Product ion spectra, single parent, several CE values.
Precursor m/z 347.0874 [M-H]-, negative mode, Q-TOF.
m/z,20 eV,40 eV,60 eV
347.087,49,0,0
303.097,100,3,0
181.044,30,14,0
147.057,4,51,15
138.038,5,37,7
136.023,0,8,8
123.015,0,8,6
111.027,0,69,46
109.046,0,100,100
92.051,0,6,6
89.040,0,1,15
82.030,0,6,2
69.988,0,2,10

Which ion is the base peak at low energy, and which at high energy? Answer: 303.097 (C16H16FN2OS-) and 109.046 (C7H6F-), respectively.
{"fragments": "303.097 C16H16FN2OS-, 181.044 C8H9N2OS-, 138.038 C7H8NS-, 109.046 C7H6F-, 89.040 C7H5-", "formula": "C17H17FN2O3S", "smiles": "O=C(O)C1CCC(=O)N(CCc2cccc(F)c2)C1c1cscn1"}
